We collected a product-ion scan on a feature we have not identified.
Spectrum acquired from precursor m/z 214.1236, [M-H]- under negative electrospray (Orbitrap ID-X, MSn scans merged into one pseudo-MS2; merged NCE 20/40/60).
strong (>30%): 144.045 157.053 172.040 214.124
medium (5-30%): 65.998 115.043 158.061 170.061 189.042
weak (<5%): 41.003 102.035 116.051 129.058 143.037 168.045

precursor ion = C14H16NO-
neutral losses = C4H8 (butene) to 158.061
formula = C14H17NO
class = Organoheterocyclic compounds > Quinolines and derivatives
name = 2-Pentyl-1H-quinolin-4-one
smiles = CCCCCc1cc(=O)c2ccccc2[nH]1
